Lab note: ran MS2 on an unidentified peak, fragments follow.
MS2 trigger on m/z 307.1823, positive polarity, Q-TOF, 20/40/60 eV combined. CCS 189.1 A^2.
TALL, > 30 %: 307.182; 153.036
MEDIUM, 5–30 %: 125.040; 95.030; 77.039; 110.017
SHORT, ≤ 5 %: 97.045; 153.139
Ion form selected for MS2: [M+H]+. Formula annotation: C17H23FN2O2. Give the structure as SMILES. COc1cc(C(=O)N2CCC3(CCNCC3)CC2)ccc1F. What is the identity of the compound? 3-(4-fluoro-3-methoxybenzoyl)-3,9-diazaspiro[5.5]undecane.
